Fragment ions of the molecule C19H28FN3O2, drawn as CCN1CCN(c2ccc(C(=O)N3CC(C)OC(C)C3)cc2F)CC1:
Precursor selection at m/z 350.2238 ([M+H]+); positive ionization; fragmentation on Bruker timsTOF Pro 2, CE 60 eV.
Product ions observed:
mz:109.0455 int:21 C7H6F+
mz:116.0503 int:17
mz:135.0491 int:10 C8H6FN+
mz:136.0562 int:29 C8H7FN+
mz:137.0408 int:8
mz:137.0643 int:59 C8H8FN+
mz:138.0717 int:17 C8H9FN+
mz:144.0451 int:11
mz:150.0363 int:10 C8H5FNO+
mz:164.0516 int:70 C9H7FNO+
mz:177.0838 int:12 C10H10FN2+
mz:193.0778 int:10 C10H10FN2O+
mz:205.0782 int:8 C11H10FN2O+
mz:263.1197 int:19 C14H16FN2O2+
mz:265.1349 int:8 C14H18FN2O2+
mz:279.1514 int:100 C15H20FN2O2+
CCS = 199.0
